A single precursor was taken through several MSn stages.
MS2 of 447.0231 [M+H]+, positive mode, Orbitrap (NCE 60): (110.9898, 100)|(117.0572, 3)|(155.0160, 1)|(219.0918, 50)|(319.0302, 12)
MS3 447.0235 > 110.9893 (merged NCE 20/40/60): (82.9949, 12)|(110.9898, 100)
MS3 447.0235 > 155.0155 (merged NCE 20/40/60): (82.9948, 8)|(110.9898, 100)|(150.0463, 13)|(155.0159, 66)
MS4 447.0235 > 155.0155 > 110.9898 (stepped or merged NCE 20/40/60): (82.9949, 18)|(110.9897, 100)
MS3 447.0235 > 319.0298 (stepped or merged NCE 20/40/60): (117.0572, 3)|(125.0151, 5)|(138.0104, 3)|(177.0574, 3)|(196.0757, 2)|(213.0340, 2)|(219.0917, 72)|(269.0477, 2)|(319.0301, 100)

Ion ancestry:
C20H16ClN2O4S2+ -(C15H13ClN2O3S)-> C5H3OS+
C20H16ClN2O4S2+ -(C13H9ClN2O2S)-> C7H7O2S+ -(C2H4O)-> C5H3OS+
C20H16ClN2O4S2+ -(C5H4O2S)-> C15H12ClN2O2S+
formula: C20H15ClN2O4S2
smiles: O=C(OCCN(C1=NS(=O)(=O)c2ccccc21)c1ccc(Cl)cc1)c1cccs1
name: 2-[4-chloro(1,1-dioxido-1,2-benzisothiazol-3-yl)anilino]ethyl 2-thiophenecarboxylate
